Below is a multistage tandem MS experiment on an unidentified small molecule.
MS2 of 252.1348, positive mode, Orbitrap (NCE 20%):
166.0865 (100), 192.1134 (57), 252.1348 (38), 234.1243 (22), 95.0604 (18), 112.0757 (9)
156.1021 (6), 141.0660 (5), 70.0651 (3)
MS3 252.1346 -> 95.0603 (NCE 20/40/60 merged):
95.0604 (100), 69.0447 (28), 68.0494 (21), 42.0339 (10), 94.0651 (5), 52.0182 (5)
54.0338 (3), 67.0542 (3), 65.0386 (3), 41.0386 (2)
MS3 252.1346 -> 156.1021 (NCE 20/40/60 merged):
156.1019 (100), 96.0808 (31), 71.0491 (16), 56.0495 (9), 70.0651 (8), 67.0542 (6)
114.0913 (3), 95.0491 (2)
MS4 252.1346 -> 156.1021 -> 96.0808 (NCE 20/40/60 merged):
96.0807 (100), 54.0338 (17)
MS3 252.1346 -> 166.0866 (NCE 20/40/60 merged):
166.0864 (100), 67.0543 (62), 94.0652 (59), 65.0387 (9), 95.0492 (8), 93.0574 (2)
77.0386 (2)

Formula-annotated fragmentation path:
C12H18N3O3+ -(C7H11NO3)-> C5H7N2+
C12H18N3O3+ -(C4H4N2O)-> C8H14NO2+ -(C2H4O2)-> C6H10N+
C12H18N3O3+ -(C3H6N2O)-> C9H12NO2+
{"adduct": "[M+H]+", "formula": "C12H17N3O3", "smiles": "CC(C(=O)N1CCCC1CC(=O)O)n1cccn1"}
